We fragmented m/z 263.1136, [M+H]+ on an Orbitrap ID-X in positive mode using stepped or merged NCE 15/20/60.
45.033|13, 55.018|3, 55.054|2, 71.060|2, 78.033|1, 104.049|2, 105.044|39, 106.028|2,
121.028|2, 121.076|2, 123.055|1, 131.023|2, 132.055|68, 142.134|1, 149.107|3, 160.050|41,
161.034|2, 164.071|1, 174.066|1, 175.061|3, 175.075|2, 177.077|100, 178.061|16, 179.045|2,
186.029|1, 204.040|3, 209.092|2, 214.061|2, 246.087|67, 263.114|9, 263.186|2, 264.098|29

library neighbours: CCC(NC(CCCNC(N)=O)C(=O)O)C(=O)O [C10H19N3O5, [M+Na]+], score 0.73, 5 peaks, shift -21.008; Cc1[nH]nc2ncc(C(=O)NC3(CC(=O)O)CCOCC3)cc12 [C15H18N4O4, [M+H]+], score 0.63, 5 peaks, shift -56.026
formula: C12H14N4O3
neutral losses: H3N (ammonia) to 246.087
smiles: C(CC(=O)Nc1ccc2[nH]nc(C(N)=O)c2c1)OC
